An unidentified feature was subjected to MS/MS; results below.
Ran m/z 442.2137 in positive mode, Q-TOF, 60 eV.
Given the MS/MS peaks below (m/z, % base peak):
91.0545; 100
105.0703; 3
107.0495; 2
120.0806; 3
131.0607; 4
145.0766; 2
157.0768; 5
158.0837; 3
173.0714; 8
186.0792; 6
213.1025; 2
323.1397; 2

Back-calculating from [M+H]+, 442.2137 - 1.0073 yields a neutral mass of 441.2064 Da.
For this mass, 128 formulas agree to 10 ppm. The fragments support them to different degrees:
C24H28FN3O4 +0.1 ppm, 100%
C20H27N9OS +1.1 ppm, 100%
C27H27N3O3 +2.7 ppm, 100%
Coverage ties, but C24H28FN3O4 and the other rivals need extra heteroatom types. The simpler C27H27N3O3 is right (+2.7 ppm; RDBE 16).
Fragment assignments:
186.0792 C11H10N2O+, loss of C16H18NO2
173.0714 C10H9N2O+, loss of C17H19NO2
157.0768 C10H9N2+, loss of C17H19NO3
131.0607 C8H7N2+, loss of C19H21NO3
91.0545 C7H7+, loss of C20H21N3O3; benzyl/tropylium
Here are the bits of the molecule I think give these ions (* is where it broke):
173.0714 *CC(O)Cn1c(*)nc2ccccc21
131.0607 *Cn1c(*)nc2ccccc21
91.0545 *Cc1ccccc1
So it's O=C1CC(c2nc3ccccc3n2CC(O)COc2ccccc2)CN1Cc1ccccc1, which fits C27H27N3O3.
